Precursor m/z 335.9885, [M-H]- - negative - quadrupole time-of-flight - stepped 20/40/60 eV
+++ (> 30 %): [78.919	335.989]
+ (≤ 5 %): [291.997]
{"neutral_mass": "336.9950", "formula": "C14H12BrNO4", "fragments": "291.997 C13H11BrNO2-; 78.919 Br-", "diagnostic_ions": "78.919 = bromide", "groups": "carboxylic acid, amide, benzene ring, furan, aryl bromide", "smiles": "O=C(O)c1cccc(CCNC(=O)c2coc(Br)c2)c1"}
